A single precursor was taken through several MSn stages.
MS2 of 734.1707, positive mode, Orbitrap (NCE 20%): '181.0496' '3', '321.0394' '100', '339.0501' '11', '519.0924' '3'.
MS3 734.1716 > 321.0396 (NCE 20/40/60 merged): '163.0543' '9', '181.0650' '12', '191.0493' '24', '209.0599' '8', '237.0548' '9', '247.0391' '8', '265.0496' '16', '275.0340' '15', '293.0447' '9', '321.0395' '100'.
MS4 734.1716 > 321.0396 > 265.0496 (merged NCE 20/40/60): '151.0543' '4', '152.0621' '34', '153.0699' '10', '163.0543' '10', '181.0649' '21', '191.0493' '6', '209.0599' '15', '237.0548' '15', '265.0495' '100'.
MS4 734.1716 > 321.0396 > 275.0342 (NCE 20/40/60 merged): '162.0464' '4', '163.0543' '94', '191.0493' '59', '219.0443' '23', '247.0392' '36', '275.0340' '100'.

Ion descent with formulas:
C36H32NO16+ -(C18H23NO10)-> C18H9O6+ -(C2O2)-> C16H9O4+
C36H32NO16+ -(C18H23NO10)-> C18H9O6+ -(CH2O2)-> C17H7O4+
What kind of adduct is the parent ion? [M+NH4]+
Write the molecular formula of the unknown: C36H28O16
Q: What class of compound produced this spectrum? 2-arylbenzofuran flavonoids
Biosynthetic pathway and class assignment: Shikimates and Phenylpropanoids / Lignans / Neolignans
Give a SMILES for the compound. O=C(C=Cc1cc(O)c2oc(-c3ccc(O)c(O)c3)c(C(=O)OC(Cc3ccc(O)c(O)c3)C(=O)O)c2c1)OC(Cc1ccc(O)c(O)c1)C(=O)O
What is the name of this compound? Schizotenuin A
Literature-reported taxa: Lycopus lucidus, Lycopus asper
